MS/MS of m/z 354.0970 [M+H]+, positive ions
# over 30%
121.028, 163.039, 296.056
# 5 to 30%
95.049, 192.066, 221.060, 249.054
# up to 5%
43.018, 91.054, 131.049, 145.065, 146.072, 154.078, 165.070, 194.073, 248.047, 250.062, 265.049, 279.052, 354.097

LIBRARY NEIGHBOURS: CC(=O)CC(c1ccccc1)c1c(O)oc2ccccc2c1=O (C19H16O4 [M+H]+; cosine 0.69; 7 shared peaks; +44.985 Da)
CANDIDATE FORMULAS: C19H15NO6 (-0.6 ppm), C13H16FN7S2 (+1.3 ppm), C14H16ClN5O4 (+1.8 ppm); 48 CHNOPSFCl formulas within 5 ppm
FORMULA: C19H15NO6
FRAGMENTS: 296.056 C16H10NO5+; 249.054 C16H9O3+; 221.060 C15H9O2+; 192.066 C10H10NO3+; 163.039 C9H7O3+; 121.028 C7H5O2+; 91.054 C7H7+; 43.018 C2H3O+
SMILES: CC(=O)CC(c1ccc([N+](=O)[O-])cc1)c1c(O)c2ccccc2oc1=O
NAME: Acenocoumarol
INSTRUMENT: Orbitrap ID-X
COLLISION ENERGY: merged NCE 20/30/60
